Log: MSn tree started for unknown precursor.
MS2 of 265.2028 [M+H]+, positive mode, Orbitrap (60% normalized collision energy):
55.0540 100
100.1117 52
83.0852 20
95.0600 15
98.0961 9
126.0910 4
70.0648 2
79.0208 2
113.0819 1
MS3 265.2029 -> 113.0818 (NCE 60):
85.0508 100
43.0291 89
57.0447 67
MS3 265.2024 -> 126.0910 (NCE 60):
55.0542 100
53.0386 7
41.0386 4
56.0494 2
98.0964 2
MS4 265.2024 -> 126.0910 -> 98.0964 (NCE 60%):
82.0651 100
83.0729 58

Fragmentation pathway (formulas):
C14H25N4O+ -(C7H13N3)-> C7H12NO+ -(CO)-> C6H12N+
Formula: C14H24N4O
Smiles: Cc1[nH]ncc1CCCNC(=O)N1CCCCC1C
